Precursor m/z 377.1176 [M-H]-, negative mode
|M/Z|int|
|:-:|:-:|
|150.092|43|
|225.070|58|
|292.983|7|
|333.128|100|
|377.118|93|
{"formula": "C18H22N2O5S", "smiles": "CC1=C(C(=O)N2CCN(S(=O)(=O)c3ccc(C(=O)O)cc3)CC2)CCC1", "instrument": "Orbitrap ID-X", "collision_energy": "20% (normalized)"}
